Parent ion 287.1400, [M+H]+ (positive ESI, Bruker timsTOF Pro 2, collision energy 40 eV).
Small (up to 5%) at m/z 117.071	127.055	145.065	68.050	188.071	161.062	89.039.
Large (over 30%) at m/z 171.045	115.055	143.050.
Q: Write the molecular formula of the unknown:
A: C16H18N2O3
Q: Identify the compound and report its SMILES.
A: COC1CNCC1NC(=O)c1cccc(-c2ccoc2)c1
